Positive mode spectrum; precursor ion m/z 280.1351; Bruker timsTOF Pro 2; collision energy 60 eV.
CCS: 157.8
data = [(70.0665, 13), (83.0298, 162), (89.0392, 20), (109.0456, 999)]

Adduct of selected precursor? [M+H]+. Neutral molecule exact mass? 279.1271. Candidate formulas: C12H19F2NO4 (-1.4 ppm), C15H18FNO3 (+2.7 ppm), C10H19ClFN5O (+5.8 ppm), C8H21N7S2 (-7.7 ppm), C8H15F2N7O2 (+8.2 ppm); 18 CHNOPSFCl formulas within 10 ppm. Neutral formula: C15H18FNO3. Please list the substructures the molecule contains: carboxylic acid, amide, benzene ring, aryl fluoride. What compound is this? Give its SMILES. c1(F)ccccc1CC(=O)N(CC(C)C(=O)O)C1CC1. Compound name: 3-[N-cyclopropyl-2-(2-fluorophenyl)acetamido]-2-methylpropanoic acid.
